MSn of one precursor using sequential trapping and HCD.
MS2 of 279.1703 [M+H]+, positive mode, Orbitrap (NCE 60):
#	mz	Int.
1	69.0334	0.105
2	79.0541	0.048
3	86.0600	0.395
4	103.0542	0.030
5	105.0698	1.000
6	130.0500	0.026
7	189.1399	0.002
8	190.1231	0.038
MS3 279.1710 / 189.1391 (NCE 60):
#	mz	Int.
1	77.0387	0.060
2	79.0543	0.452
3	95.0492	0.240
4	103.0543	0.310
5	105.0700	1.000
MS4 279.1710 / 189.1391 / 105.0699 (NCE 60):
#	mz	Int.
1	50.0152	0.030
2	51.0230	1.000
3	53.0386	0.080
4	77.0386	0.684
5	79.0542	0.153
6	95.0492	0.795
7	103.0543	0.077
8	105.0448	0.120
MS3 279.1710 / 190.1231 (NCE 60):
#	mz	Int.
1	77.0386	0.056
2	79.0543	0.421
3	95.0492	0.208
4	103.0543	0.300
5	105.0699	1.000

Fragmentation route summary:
C15H23N2O3+, minus C3H6O3 gives C12H17N2+, minus C4H8N2 gives C8H9+
C15H23N2O3+, minus C3H7NO2 gives C12H16NO+
{"formula": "C15H22N2O3", "class": "Organic acids and derivatives > Carboxylic acids and derivatives > Amino acids, peptides, and analogues", "name": "santacruzamate A", "smiles": "CCOC(=O)NCCCC(=O)NCCc1ccccc1"}
